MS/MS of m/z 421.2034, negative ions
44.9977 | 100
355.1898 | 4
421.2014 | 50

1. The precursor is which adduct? [M+HCOO]-
2. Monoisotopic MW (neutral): 376.2050
3. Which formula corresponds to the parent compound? C22H29FO4
4. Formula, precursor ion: C23H30FO6-
5. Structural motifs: ketone; alcohol; steroid-type tetracycle
6. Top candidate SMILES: CC(=O)C1(O)CCC2C3CC(C)C4=CC(=O)C=CC4(C)C3(F)C(O)CC21C
7. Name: fluorometholone
8. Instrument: Orbitrap ID-X
9. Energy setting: NCE 15
